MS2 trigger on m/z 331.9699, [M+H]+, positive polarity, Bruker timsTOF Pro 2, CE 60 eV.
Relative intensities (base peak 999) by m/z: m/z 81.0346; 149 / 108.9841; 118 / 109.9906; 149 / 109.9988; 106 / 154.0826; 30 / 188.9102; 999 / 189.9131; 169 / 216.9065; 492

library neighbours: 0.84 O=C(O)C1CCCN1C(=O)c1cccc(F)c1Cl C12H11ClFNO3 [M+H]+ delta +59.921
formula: C12H11BrClNO3
fragments: 216.9065 C7H3BrClO+, 188.9102 C6H3BrCl+, 109.9906 C6H3Cl+, 108.9841 C6H2Cl+, 81.0346 C5H5O+
rdbe: 7
smiles: O=C(NC1CC(C(=O)O)C1)c1ccc(Br)cc1Cl
